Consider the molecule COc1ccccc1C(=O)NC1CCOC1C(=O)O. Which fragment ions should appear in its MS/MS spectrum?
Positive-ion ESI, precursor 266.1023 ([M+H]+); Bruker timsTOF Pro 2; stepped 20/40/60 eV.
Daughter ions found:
- s (>30%): 135.045 [C8H7O2+]
- m (5-30%): 92.026 [C6H4O+] 77.039 [C6H5+]
- w (<5%): 220.097 [C12H14NO3+] 79.055 [C6H7+]
CCS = 155.2
